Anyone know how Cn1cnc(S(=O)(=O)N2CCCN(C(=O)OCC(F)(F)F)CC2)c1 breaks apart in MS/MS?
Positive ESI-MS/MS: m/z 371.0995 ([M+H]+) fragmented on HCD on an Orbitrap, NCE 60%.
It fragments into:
42.034 28 C2H4N+
56.049 5 C3H6N+
57.057 7 C3H7N+
70.065 12 C4H8N+
81.044 11 C4H5N2+
82.065 4 C5H8N+
83.073 4 C5H9N+
97.039 5
101.017 14 C3H5N2S+
109.040 11
113.017 9 C4H5N2S+
125.071 4 C6H9N2O+
126.079 7 C6H10N2O+
127.050 39
129.012 13 C4H5N2OS+
163.017 100
